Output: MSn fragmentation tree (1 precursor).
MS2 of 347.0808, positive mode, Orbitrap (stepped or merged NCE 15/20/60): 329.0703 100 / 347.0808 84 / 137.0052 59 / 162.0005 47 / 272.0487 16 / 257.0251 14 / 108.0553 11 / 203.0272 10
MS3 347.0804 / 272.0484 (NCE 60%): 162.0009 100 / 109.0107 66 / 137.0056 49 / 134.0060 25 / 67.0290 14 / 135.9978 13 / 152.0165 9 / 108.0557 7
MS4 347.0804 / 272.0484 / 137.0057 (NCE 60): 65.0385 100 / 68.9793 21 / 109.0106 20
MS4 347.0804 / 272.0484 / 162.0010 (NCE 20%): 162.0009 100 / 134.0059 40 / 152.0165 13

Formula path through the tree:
C15H15N4O4S+, minus C2H5NO2 gives C13H10N3O2S+, minus C6H5N3O gives C7H5OS+
What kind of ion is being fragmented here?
[M+H]+
Based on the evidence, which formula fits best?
C15H14N4O4S
Top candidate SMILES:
Cn1c(=O)c2nc(Sc3ccccc3C(=O)O)n(C)c2n(C)c1=O
